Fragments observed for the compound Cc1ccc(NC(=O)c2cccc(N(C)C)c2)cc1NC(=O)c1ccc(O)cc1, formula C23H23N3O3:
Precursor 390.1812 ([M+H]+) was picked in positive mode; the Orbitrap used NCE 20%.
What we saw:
121.028; 45 = C7H5O2+
122.096; 15 = C8H12N+
148.076; 26 = C9H10NO+
252.150; 4 = C16H18N3+
270.160; 100 = C16H20N3O+
296.140; 3 = C17H18N3O2+
372.171; 13 = C23H22N3O2+
390.181; 76 = C23H24N3O3+
